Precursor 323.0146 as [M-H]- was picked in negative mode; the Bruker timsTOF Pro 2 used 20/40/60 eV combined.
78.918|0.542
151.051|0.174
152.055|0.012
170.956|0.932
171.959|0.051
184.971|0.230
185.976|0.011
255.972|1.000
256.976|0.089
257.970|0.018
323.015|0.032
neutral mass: 324.0222
formula: C12H13BrN4O2
precursor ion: C12H12BrN4O2-
fragments: 255.972 C8H7BrN3O2-, 170.956 C5H4BrN2-, 78.918 Br-
diagnostic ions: 78.918 = bromide
name: N'-(5-bromopyridin-3-yl)-N-(1-cyanopropan-2-yl)-N-methylethanediamide
smiles: CC(CC#N)N(C)C(=O)C(=O)Nc1cncc(Br)c1
